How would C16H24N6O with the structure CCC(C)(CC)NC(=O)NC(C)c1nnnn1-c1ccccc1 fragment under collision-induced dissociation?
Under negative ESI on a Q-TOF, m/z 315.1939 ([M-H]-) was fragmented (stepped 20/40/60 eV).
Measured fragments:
92.051:62 188.094:100 219.150:10 315.194:38
CCS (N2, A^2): 178.6
